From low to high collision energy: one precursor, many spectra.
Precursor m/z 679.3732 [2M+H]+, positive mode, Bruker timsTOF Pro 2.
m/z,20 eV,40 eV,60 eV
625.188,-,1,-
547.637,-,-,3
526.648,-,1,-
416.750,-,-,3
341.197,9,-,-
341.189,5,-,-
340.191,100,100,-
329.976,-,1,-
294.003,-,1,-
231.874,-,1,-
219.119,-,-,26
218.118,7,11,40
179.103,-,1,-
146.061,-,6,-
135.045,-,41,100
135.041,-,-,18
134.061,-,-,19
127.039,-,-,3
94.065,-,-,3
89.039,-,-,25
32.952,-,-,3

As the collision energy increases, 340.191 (C21H26NO3+) gives way to 135.045 (C8H7O2+) as the dominant ion.
1. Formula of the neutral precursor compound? C21H25NO3
2. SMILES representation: Cc1cccc(C)c1OC1CCN(C(=O)c2cccc(CO)c2)CC1
